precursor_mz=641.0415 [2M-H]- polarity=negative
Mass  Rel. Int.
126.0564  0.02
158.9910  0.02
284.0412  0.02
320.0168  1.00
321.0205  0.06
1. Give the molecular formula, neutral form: C12H13ClFNO4S
2. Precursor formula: C24H25Cl2F2N2O8S2-
3. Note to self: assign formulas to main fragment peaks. 320.0168 C12H12ClFNO4S-
4. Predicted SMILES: c1c(F)ccc(S(=O)(=O)N(CC(=O)O)C2CCC2)c1Cl
5. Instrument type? Bruker timsTOF Pro 2
6. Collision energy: 20 eV
7. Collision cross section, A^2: 229.0
